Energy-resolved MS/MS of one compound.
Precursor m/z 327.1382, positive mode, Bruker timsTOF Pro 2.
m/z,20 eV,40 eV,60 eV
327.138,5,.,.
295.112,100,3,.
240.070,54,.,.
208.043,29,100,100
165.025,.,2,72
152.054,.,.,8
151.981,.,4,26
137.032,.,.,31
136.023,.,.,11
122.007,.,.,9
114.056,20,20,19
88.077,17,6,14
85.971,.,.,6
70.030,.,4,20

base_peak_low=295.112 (C14H19N2O3S+); base_peak_high=208.043 (C10H10NO2S+)
Which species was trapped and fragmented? [M+H]+
Formula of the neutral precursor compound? C15H22N2O4S
Assigned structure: c1(NC(=O)N2CCOCC2)sc(C(C)(C)C)cc1C(=O)OC
Name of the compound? methyl 5-tert-butyl-2-[(morpholine-4-carbonyl)amino]thiophene-3-carboxylate
